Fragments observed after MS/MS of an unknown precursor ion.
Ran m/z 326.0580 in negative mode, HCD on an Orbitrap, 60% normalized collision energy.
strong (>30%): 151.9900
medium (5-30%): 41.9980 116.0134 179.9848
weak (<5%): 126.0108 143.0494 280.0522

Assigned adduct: [M-H]-. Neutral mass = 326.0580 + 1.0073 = 327.0653 Da.
Candidate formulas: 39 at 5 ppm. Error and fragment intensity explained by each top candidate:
C16H10FN3O4 -0.8 ppm, 100%
C17H14NO4P -2.3 ppm, 100%
C18H14ClNO3 -2.9 ppm, 100%
Same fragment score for C18H14ClNO3 and C16H10FN3O4; reported formula C18H14ClNO3 (error -2.9 ppm, RDBE 12).
Subformula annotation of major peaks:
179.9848 C8H3ClNO2-, loss of C10H10O
151.9900 C7H3ClNO-, loss of C11H10O2
143.0494 C10H7O-, loss of C8H6ClNO2
126.0108 C6H5ClN-, loss of C12H8O3
116.0134 C7H2NO-, loss of C11H11ClO2
41.9980 CNO-, loss of C17H13ClO2; cyanate
The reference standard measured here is 5-chloro-3-hydroxy-3-(1-oxo-1,2,3,4-tetrahydro-2-naphthalenyl)-1,3-dihydro-2H-indol-2-one, C18H14ClNO3, O=C1c2ccccc2CCC1C1(O)C(=O)Nc2ccc(Cl)cc21.
